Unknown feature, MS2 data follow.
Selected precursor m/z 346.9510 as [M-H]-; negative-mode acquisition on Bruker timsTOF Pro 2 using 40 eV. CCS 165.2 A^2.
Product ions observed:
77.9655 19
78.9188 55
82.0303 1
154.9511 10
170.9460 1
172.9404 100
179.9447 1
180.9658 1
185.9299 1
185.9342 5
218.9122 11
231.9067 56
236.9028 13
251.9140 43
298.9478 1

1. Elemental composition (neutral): C11H10BrFN2O3S
2. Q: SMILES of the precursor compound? Cc1cc(CNS(=O)(=O)c2ccc(Br)cc2F)on1
3. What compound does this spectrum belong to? 4-bromo-2-fluoro-N-[(3-methyl-1,2-oxazol-5-yl)methyl]benzene-1-sulfonamide
